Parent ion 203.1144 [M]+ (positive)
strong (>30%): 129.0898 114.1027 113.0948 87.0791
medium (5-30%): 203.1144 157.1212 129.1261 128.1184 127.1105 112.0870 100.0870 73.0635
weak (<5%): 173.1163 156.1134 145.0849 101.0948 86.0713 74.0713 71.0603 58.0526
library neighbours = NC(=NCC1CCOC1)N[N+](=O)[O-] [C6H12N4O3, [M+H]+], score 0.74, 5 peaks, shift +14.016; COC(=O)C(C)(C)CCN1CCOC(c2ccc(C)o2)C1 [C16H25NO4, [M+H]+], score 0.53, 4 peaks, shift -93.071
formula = C7H15N4O3+
fragments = 129.0898 C5H11N3O+; 114.1027 C5H12N3+; 113.0948 C5H11N3+
groups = guanidine
smiles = CN=C(NCC1CCOC1)N[N+](=O)O
name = (+)-Dinotefuran
instrument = Orbitrap ID-X
collision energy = NCE 15%
